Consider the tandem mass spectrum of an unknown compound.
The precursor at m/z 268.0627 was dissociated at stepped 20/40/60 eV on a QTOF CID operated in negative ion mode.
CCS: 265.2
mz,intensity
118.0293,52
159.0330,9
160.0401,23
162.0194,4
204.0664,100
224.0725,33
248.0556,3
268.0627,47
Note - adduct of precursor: [M-H]-
Can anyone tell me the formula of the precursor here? C12H11FNO5-
What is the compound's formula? C12H12FNO5
Inferred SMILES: C1COC(C(=O)Nc2ccc(C(=O)O)cc2F)CO1
Name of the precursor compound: 4-(1,4-dioxane-2-amido)-3-fluorobenzoic acid
